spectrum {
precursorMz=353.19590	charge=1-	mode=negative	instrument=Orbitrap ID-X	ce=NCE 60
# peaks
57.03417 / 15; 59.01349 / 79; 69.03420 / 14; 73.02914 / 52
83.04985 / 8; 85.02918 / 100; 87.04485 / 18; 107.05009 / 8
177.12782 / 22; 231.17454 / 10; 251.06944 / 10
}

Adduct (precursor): [M-H]-
MONOISOTOPIC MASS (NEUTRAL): 354.2042
Candidate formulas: C18H25F3N4 (+0.1 ppm), C13H23FN10O (-2.4 ppm), C19H30O6 (-3.0 ppm), C23H30OS (+4.1 ppm), C12H30N6O4S (-4.9 ppm); 18 CHNOPSFCl formulas within 5 ppm
What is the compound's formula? C19H30O6
What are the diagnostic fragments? 59.01349 = acetate or sugar cross-ring ion
How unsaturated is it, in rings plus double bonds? 5
What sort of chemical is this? Carboxylic acids and derivatives / Dicarboxylic acids and derivatives
Functional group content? carboxylic acid, ester, alcohol
Deduced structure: CC(=O)OC1C(O)C(C)(O)C(C=CC(=O)O)C2(C)CCCC(C)(C)C12
